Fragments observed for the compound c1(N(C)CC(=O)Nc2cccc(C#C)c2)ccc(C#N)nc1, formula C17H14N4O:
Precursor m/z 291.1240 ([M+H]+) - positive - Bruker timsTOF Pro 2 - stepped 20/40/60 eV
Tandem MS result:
78.034 5 C5H4N+
92.050 5 C6H6N+
103.030 6 C6H3N2+
104.037 15 C6H4N2+
105.045 14 C6H5N2+
118.041 4 C6H4N3+
119.061 17 C7H7N2+
130.041 4 C7H4N3+
131.048 5
132.056 40 C7H6N3+
146.072 100 C8H8N3+
159.043 5 C8H5N3O+
174.067 44 C9H8N3O+
291.125 92 C17H15N4O+
